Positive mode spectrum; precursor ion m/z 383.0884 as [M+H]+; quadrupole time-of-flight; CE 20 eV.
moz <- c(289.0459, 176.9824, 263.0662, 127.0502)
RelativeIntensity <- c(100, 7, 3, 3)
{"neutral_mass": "382.0799", "formula": "C17H16F2N2O4S", "smiles": "O=C(Oc1ccccc1)N1CCN(S(=O)(=O)c2ccc(F)cc2F)CC1"}
